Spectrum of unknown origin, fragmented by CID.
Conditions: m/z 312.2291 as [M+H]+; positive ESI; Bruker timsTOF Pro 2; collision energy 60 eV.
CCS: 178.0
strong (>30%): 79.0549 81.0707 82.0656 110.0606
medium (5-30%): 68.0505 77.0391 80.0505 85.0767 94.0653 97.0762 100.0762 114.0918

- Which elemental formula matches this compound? C16H29N3O3
- SMILES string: O=C1CC(NC2CCCOCC2)CN1CCN1CCOCC1
- Any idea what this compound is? 1-[2-(morpholin-4-yl)ethyl]-4-[(oxepan-4-yl)amino]pyrrolidin-2-one
